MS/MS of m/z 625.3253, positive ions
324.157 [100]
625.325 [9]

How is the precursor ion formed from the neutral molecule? [2M+Na]+. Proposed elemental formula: C18H23NO3. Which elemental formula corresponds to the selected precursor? C36H46N2NaO6+. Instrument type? Bruker timsTOF Pro 2. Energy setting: 20 eV. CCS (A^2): 235.1.
